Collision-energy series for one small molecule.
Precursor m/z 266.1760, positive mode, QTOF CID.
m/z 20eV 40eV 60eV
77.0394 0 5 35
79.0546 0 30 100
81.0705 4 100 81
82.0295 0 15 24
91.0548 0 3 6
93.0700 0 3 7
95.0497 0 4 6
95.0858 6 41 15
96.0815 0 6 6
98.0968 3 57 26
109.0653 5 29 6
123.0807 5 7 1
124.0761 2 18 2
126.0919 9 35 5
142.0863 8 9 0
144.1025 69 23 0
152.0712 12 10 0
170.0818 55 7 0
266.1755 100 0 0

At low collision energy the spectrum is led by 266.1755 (C15H24NO3+); at high energy, 79.0546 (C6H7+) takes over.
ADDUCT	[M+H]+
FRAGMENTS	170.0818 C8H12NO3+, 152.0712 C8H10NO2+, 144.1025 C7H14NO2+, 126.0919 C7H12NO+, 124.0761 C7H10NO+, 109.0653 C7H9O+, 98.0968 C6H12N+, 95.0858 C7H11+
FORMULA	C15H23NO3
SMILES	CC1CCC(C(=O)O)CN1C(=O)CC1=CCCCC1
NAME	1-[2-(cyclohex-1-en-1-yl)acetyl]-6-methylpiperidine-3-carboxylic acid
